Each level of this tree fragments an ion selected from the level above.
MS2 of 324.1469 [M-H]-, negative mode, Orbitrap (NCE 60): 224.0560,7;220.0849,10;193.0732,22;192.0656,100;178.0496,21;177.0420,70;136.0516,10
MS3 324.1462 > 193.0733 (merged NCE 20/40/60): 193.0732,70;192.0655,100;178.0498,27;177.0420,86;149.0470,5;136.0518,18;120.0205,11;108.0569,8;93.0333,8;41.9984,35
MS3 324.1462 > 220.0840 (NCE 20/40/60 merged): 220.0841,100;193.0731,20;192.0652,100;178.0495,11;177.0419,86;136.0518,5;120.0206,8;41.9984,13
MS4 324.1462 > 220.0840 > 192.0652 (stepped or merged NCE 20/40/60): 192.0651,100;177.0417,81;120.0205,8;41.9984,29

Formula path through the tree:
C17H18N5O2- -(C9H9N)-> C8H9N4O2-
C17H18N5O2- -(C8H8)-> C9H10N5O2- -(CH2N)-> C8H8N4O2-
Question: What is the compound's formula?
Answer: C17H19N5O2
Question: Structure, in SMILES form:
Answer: c1(=O)c2[nH]c(CN3CCc4ccccc4C3)nc2n(C)c(=O)n1C
